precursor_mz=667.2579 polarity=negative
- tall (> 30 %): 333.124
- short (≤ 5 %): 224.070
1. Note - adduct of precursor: [2M-H]-
2. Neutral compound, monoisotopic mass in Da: 334.1317
3. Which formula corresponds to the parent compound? C20H18N2O3
4. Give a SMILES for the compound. Cn1ccc(C(=O)Nc2cc(Cc3ccccc3)ccc2O)cc1=O
5. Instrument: Bruker timsTOF Pro 2
6. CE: 40 eV
7. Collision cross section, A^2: 265.7
